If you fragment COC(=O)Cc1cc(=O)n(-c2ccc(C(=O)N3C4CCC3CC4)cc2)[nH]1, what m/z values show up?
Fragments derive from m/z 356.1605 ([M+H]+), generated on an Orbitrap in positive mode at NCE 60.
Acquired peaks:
{67.018, 7}|{79.054, 38}|{81.070, 100}|{90.034, 7}|{106.065, 10}|{118.029, 15}|{132.045, 89}|{143.049, 39}|{149.071, 36}|{171.056, 22}|{172.064, 13}|{173.071, 34}|{199.051, 48}|{200.058, 7}|{216.077, 43}|{217.061, 7}|{229.134, 55}|{231.077, 13}|{259.072, 47}|{296.140, 11}
